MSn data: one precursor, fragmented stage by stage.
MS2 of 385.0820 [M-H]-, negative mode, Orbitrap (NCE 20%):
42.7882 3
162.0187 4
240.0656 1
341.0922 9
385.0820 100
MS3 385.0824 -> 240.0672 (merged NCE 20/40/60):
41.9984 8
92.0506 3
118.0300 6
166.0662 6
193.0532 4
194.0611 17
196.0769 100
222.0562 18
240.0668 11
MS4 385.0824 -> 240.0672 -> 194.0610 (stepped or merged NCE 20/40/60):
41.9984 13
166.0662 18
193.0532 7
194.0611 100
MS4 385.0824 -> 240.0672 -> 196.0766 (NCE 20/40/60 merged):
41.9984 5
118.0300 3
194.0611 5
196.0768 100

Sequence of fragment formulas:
C22H13N2O5- -(C8H3NO2)-> C14H10NO3- -(CH2O2)-> C13H8NO-
C22H13N2O5- -(C8H3NO2)-> C14H10NO3- -(CO2)-> C13H10NO-
1. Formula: C22H14N2O5
2. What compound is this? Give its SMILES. O=C(O)c1cccc(NC(=O)c2ccc3c(c2)C(=O)N(c2ccccc2)C3=O)c1
